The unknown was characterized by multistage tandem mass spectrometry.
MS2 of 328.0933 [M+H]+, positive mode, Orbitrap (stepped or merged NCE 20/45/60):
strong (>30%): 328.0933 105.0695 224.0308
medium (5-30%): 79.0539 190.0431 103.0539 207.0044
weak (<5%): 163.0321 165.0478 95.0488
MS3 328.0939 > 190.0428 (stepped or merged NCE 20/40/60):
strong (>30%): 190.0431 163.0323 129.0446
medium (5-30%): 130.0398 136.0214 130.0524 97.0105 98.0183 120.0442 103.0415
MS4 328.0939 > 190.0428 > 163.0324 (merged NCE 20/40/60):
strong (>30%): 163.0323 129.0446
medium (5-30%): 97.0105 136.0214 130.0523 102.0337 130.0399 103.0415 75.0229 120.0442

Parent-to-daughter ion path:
C17H18N3S2+ -(C8H10S)-> C9H8N3S+ -(CHN)-> C8H7N2S+
1. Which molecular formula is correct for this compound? C17H17N3S2
2. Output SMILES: Nc1nc(SCCc2ccccc2)nc2sc3c(c12)CCC3
